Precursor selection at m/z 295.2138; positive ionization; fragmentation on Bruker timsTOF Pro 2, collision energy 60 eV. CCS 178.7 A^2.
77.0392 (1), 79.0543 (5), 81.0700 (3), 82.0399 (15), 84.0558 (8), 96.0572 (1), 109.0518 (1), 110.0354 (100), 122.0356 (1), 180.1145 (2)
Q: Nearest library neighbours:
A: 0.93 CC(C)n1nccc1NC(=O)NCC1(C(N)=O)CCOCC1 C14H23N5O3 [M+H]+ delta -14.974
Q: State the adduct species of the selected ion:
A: [M+H]+
Q: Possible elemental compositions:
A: C12H27FN4O3 (-0.7 ppm), C15H26N4O2 (+3.2 ppm), C10H27ClN8 (+6.1 ppm), C14H30O6 (+7.8 ppm), C12H30N4O2S (-8.2 ppm); 10 CHNOPSFCl formulas within 10 ppm
Q: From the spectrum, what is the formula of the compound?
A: C15H26N4O2
Q: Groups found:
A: urea, pyrazole
Q: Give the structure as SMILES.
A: CC(C)CCn1ccc(NC(=O)NC2(C)CCOCC2)n1
